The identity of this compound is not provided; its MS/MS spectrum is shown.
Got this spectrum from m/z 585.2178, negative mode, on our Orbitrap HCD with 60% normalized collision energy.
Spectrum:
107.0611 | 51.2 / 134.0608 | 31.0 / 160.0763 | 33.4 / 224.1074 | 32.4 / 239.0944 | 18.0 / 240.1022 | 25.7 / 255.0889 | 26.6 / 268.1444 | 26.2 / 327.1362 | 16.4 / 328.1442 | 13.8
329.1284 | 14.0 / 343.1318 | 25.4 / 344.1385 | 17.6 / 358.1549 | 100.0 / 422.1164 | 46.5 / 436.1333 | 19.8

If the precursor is [M-H]-, then M = 585.2178 + 1.0073 = 586.2251 Da.
Taking C32H34N4O5S from the 322 candidates at 5 ppm (+0.1 ppm error, RDBE 18).
Consistent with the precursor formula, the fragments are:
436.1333 C23H22N3O4S-, loss of C9H11NO
422.1164 C22H20N3O4S-, loss of C10H13NO
268.1444 C16H18N3O-, loss of C16H15NO4S
160.0763 C10H10NO-, loss of C22H23N3O4S
134.0608 C8H8NO-, loss of C24H25N3O4S
107.0611 C6H7N2-, loss of C26H26N2O5S
Give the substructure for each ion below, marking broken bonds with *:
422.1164 *Nc1cccc(NS(=O)(=O)c2cc(-c3cccc(C(=O)N(C)C)c3)ccc2OC)c1
268.1444 *Nc1cccc(NCCNC(=O)c2cccc(C)c2)c1
160.0763 *CCNC(=O)c1cccc(C)c1
134.0608 *NC(=O)c1cccc(C)c1
Taken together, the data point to Orexin 2 Receptor Agonist (C32H34N4O5S; COc1ccc(-c2cccc(C(=O)N(C)C)c2)cc1S(=O)(=O)Nc1cccc(NCCNC(=O)c2cccc(C)c2)c1).
